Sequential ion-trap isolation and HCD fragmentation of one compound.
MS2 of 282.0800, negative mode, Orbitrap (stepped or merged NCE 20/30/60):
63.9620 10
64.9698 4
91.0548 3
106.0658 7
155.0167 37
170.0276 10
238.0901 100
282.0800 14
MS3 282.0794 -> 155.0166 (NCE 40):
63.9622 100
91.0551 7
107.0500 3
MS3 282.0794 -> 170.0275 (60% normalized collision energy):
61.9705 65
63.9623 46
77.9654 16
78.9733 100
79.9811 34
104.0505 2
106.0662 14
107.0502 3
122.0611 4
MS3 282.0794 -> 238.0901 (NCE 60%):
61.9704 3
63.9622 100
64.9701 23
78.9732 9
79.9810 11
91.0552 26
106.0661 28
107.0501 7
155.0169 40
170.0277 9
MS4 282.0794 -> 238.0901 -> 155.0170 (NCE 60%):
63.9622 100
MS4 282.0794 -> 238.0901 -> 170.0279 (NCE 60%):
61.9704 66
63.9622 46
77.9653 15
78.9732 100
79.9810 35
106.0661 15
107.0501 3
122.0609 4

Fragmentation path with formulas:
C13H16NO4S- -(C6H9NO2)-> C7H7O2S-
C13H16NO4S- -(C6H8O2)-> C7H8NO2S-
C13H16NO4S- -(CO2)-> C12H16NO2S- -(C5H9N)-> C7H7O2S-
C13H16NO4S- -(CO2)-> C12H16NO2S- -(C5H8)-> C7H8NO2S-
adduct	[M-H]-
formula	C13H17NO4S
smiles	Cc1ccc(S(=O)(=O)N2CCCC(C(=O)O)C2)cc1
